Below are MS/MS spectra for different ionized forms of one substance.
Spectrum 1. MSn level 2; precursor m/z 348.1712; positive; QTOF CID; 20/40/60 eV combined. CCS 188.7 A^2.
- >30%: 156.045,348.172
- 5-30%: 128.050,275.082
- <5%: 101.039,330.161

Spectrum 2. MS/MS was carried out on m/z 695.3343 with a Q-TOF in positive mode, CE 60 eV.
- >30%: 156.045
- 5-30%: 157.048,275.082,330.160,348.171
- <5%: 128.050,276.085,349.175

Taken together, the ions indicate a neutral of 347.1639 from 348.1712 as [M+H]+, 347.1635 from 695.3343 as [2M+H]+.
formula: C21H21N3O2
fragments: from the [M+H]+ precursor, 330.161 C21H20N3O+, 275.082 C17H11N2O2+, 156.045 C10H6NO+, 128.050 C9H6N+
smiles: c1cc(NC(=O)c2cccc3cccnc23)ccc1C(=O)N(CC)CC
name: N-[4-(diethylcarbamoyl)phenyl]quinoline-8-carboxamide
